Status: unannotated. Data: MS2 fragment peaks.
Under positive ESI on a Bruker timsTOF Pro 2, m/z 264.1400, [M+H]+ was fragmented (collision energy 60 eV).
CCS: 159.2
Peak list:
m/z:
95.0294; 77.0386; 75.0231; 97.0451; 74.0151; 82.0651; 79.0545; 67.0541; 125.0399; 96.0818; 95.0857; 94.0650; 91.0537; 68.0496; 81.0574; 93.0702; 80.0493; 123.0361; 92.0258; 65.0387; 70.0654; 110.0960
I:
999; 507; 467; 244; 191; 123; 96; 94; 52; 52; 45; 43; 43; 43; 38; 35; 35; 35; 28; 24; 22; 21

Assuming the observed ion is [M+H]+, M is 264.1400 - 1.0073 = 263.1327 Da.
Against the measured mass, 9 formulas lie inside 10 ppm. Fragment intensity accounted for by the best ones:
C8H18FN7S -0.5 ppm, 84%
C15H18FNO2 +2.2 ppm, 99%
C18H17NO +6.5 ppm, 61%
C8H15F2N7O +8.0 ppm, 86%
Highest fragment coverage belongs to C15H18FNO2, which deviates by +2.2 ppm and has RDBE 7.
Top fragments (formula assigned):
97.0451 C6H6F+, loss of C9H13NO2
95.0294 C6H4F+, loss of C9H15NO2
82.0651 C5H8N+, loss of C10H11FO2
79.0545 C6H7+, loss of C9H12FNO2
77.0386 C6H5+, loss of C9H14FNO2; phenyl
75.0231 C6H3+, loss of C9H16FNO2
74.0151 C6H2+, loss of C9H17FNO2
Substructure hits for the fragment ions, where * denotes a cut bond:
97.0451 *c1ccccc1F
95.0294 *c1ccccc1F
79.0545 *c1ccccc1*
77.0386 *c1ccccc1*
Match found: C15H18FNO2 / C1CC1C(NC(=O)COc1ccccc1F)C1CC1
